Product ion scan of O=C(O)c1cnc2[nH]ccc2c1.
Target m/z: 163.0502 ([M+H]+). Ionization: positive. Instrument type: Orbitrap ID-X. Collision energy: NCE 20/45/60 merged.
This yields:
High [> 30 %] | 119.0601,163.0502
Mid [5–30 %] | 63.0226,65.0382,90.0335,92.0491,117.0444,135.0550
